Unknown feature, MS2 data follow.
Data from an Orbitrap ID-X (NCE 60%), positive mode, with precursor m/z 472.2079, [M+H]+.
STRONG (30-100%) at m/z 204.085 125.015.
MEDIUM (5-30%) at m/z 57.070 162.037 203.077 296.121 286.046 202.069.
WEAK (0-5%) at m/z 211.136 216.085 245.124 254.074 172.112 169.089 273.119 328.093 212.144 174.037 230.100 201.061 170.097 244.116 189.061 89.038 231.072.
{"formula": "C27H34ClNO2S", "rdbe": "11", "class": "N-alkylindoles", "smiles": "CC(C)c1ccc2c(c1)c(SC(C)(C)C)c(CC(C)(C)C(=O)O)n2Cc1ccc(Cl)cc1"}
